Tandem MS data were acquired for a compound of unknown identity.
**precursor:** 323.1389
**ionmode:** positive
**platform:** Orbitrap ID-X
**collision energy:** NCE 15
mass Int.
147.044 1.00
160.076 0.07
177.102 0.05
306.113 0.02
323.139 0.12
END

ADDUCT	[M+H]+
NEUTRAL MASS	322.1317
PRECURSOR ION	C19H19N2O3+
FRAGMENTS	177.102 C10H13N2O+, 160.076 C10H10NO+, 147.044 C9H7O2+
NEUTRAL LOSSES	C9H6O2 (a coumaroyl unit) to 177.102
DIAGNOSTIC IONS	147.044 = coumaroyl acylium
FORMULA	C19H18N2O3
RDBE	12
CLASS	Indoles and derivatives
GROUPS	amide; phenol; benzene ring; indole
SMILES	O=C(C=Cc1ccc(O)cc1)NCCc1c[nH]c2ccc(O)cc12
NAME	N-(p-Coumaroyl) Serotonin
REPORTED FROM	Carthamus tinctorius, Amorphophallus konjac, Centaurea nigra, Centaurea montana
